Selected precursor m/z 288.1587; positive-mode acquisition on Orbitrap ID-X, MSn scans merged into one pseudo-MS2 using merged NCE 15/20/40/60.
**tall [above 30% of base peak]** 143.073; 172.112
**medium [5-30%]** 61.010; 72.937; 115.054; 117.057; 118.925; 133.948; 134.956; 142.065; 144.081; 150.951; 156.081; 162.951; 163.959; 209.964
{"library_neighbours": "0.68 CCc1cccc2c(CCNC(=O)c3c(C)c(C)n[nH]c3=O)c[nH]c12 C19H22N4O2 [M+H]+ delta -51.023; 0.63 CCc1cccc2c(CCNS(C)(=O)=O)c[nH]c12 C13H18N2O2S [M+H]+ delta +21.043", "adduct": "[M+H]+", "candidate_formulas": "C12H22ClN5O (+0.5 ppm), C17H21NO3 (-2.5 ppm), C9H23ClFN5O2 (-3.5 ppm); 10 CHNOPSFCl formulas within 5 ppm", "formula": "C17H21NO3", "fragments": "172.112 C12H14N+; 144.081 C10H10N+; 143.073 C10H9N+", "smiles": "CCc1cccc2c3c([nH]c12)C(CC)(CC(=O)O)OCC3", "name": "etodolac"}
